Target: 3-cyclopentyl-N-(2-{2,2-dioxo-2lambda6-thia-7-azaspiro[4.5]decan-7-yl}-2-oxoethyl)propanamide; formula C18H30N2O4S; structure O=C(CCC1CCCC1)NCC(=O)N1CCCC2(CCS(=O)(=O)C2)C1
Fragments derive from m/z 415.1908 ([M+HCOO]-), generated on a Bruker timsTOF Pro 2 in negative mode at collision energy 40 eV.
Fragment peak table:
78.986;2
180.103;78
181.136;9
188.075;7
197.130;29
305.224;100
369.185;48
Ion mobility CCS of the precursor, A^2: 198.0
